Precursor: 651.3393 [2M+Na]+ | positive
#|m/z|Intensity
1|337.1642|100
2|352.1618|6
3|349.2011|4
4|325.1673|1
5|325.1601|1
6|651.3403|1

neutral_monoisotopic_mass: 314.1743
What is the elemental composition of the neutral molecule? C17H22N4O2
Which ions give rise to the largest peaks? 337.1642 C17H22N4NaO2+
Instrument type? Bruker timsTOF Pro 2
CE: 20 eV
CCS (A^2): 251.0
